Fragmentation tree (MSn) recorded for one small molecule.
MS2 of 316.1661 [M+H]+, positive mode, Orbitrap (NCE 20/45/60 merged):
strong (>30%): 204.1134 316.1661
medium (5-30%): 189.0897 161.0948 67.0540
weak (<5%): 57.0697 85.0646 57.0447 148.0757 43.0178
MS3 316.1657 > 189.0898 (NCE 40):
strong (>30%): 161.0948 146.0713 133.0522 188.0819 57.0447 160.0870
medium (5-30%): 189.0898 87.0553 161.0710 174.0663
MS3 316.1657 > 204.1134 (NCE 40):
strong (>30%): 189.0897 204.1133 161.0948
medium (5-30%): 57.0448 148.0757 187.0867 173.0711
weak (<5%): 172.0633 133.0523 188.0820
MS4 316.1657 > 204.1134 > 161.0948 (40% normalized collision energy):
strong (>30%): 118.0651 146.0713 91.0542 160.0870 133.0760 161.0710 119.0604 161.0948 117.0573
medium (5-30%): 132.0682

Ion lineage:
C17H22N3O3+ -(C7H11O2)-> C10H11N3O+
C17H22N3O3+ -(C6H8O2)-> C11H14N3O+ -(C2H3O)-> C9H11N3+
1. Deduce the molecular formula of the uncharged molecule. C17H21N3O3
2. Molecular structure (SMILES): COc1cccc(-c2cc(NC(=O)C3CCOCC3)n(C)n2)c1
